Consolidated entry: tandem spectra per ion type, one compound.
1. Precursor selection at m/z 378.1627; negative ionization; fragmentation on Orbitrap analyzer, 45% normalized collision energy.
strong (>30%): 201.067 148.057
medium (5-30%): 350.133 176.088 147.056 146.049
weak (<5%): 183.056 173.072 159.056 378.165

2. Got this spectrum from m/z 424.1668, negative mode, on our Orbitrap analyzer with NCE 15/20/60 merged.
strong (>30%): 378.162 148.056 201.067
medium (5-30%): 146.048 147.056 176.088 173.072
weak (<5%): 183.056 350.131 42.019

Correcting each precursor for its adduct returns 379.1700 from 378.1627 as [M-H]-, 379.1686 from 424.1668 as [M+HCOO]-.
1. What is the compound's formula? C22H22FN3O2
2. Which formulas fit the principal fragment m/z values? from the [M+HCOO]- precursor, 378.162 C22H21FN3O2-, 201.067 C11H9N2O2-, 148.056 C9H7FN-, 147.056 C8H7N2O-, 146.048 C8H6N2O-
3. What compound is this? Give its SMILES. O=C(CCCc1ccc2[nH]c(=O)[nH]c2c1)N1CC2(CCC2)c2c(F)cccc21
